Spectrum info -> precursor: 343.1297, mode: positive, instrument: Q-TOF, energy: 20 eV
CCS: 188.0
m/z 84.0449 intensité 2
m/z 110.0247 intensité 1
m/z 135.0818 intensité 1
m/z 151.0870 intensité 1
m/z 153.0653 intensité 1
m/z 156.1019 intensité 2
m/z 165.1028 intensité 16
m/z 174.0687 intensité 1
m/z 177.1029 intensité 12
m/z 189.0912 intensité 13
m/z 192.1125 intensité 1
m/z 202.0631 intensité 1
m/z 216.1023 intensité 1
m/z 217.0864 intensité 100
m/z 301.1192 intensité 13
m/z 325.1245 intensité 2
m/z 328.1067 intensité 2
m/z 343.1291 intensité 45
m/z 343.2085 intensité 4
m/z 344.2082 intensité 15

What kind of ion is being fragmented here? [M+H-H2O]+. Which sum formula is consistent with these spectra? C18H20N2O6. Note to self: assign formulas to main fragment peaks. 301.1192 C16H17N2O4+, 217.0864 C13H13O3+, 189.0912 C12H13O2+, 165.1028 C9H13N2O+. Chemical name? 2-[6,7-dimethoxy-2-(3-methyl-1,2-oxazole-5-carbonyl)-1,2,3,4-tetrahydroisoquinolin-1-yl]acetic acid. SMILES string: O(C)c1cc2c(cc1OC)CCN(C(=O)c1cc(C)no1)C2CC(=O)O.
